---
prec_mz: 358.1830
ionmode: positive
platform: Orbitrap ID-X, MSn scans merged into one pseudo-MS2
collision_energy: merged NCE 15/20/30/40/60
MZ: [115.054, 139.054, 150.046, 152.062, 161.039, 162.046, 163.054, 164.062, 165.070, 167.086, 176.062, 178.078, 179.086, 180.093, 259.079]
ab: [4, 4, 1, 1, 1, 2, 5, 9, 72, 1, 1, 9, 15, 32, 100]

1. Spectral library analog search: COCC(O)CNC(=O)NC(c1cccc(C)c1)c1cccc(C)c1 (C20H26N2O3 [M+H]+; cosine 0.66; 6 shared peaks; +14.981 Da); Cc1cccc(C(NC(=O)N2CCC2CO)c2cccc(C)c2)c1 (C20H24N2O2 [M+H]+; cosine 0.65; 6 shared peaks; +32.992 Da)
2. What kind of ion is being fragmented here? [M+H]+
3. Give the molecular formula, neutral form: C21H27NO2S
4. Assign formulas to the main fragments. 259.079 C15H15O2S+; 180.093 C14H12+; 179.086 C14H11+; 178.078 C14H10+; 115.054 C9H7+
5. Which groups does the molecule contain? sulfone, secondary amine, benzene ring
6. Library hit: N-[(3-methanesulfonylphenyl)(4-methylphenyl)methyl]cyclohexanamine
7. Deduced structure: c1(S(C)(=O)=O)cccc(C(NC2CCCCC2)c2ccc(C)cc2)c1
